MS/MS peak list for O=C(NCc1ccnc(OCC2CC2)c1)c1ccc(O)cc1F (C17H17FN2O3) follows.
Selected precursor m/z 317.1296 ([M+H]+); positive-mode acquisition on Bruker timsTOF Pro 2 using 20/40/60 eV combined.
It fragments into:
• 80.0499   10 "C5H6N+"
• 83.0296   8 "C5H4F+"
• 108.0453   10
• 111.0250   6 "C6H4FO+"
• 125.0719   12
• 139.0200   87 "C7H4FO2+"
• 263.0832   100 "C13H12FN2O3+"
• 317.1301   17 "C17H18FN2O3+"
Ion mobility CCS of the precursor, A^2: 176.8
